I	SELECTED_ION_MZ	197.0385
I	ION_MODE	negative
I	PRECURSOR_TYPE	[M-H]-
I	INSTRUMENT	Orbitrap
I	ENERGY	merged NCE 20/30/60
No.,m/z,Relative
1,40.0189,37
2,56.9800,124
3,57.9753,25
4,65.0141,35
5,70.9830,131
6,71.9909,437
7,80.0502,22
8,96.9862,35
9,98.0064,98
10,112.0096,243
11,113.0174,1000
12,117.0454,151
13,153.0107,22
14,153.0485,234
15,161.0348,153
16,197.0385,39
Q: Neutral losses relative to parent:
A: CO2 (carbon dioxide) to 153.0485
Q: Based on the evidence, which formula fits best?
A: C8H10N2O2S
Q: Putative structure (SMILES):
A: C1CC1Nc1snc(C)c1C(=O)O
Q: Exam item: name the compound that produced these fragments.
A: 5-(cyclopropylamino)-3-methyl-1,2-thiazole-4-carboxylic acid
